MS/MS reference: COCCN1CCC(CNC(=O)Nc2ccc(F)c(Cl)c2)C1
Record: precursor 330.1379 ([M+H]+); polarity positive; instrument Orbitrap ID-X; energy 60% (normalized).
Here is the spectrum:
# Intense
153.1018
# Moderate
59.0490 70.0647 56.0493 55.0542 110.0962
